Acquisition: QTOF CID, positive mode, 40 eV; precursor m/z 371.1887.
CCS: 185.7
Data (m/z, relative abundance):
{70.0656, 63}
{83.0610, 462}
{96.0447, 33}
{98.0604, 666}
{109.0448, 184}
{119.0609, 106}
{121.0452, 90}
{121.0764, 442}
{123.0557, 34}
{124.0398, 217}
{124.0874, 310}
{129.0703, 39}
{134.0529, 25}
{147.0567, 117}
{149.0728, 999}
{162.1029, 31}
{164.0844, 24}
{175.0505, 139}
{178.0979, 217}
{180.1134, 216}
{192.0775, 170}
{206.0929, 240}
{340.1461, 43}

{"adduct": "[M+H]+", "candidate_formulas": "C18H28FN2O3P (-2.0 ppm), C20H23FN4O2 (+2.5 ppm), C17H27FN4O2S (-6.6 ppm), C15H30O10 (-6.7 ppm); 65 CHNOPSFCl formulas within 10 ppm", "formula": "C20H23FN4O2", "diagnostic_ions": "109.0448 = fluorobenzyl", "smiles": "O=C(NCC1(c2cccc(F)c2)CC1)C1CC(=O)N(C)C1c1nccn1C"}
